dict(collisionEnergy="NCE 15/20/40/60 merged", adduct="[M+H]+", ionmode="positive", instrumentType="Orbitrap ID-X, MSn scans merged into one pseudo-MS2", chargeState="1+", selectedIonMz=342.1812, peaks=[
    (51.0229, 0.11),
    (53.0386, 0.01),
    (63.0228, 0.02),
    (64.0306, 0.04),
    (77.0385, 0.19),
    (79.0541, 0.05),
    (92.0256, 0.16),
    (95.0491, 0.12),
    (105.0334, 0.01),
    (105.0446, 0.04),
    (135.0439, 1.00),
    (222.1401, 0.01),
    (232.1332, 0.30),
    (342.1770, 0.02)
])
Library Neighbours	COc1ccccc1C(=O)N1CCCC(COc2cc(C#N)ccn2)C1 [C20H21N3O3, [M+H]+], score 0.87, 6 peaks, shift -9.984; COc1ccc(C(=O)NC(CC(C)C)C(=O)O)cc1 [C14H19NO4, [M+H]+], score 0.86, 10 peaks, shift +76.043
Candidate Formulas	C19H23N3O3 (-0.1 ppm), C17H25F2N3S (+0.6 ppm), C12H29ClN5O2P (-2.4 ppm), C14H26F3N3OS (-2.8 ppm); 20 CHNOPSFCl formulas within 5 ppm
Formula	C19H23N3O3
Smiles	C1CCN(C(=O)c2ccccc2OC)CC1COc1ncc(C)cn1
